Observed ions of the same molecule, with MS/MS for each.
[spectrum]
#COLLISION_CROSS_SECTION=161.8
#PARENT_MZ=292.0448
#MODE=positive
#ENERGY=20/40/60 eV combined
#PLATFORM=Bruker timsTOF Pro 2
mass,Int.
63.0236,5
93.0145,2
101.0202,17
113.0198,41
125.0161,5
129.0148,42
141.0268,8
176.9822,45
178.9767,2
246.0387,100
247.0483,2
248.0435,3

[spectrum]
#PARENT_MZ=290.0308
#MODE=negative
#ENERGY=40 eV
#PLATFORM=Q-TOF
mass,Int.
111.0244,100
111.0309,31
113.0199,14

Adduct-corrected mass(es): 291.0375 from 292.0448 as [M+H]+; 291.0381 from 290.0308 as [M-H]-.
{"formula": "C11H11F2NO4S", "fragments": "from the [M+H]+ precursor, 125.0161 C2H7NO3S+; 113.0198 C6H3F2+", "smiles": "O=C(O)C1CCCN1S(=O)(=O)c1c(F)cccc1F", "name": "(2R)-1-(2,6-difluorobenzenesulfonyl)pyrrolidine-2-carboxylic acid"}
